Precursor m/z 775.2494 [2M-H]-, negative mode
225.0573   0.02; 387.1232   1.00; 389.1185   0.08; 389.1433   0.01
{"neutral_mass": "388.1302", "formula": "C19H21ClN4O3", "instrument": "Bruker timsTOF Pro 2", "collision_energy": "stepped 20/40/60 eV", "ccs": "271.7"}
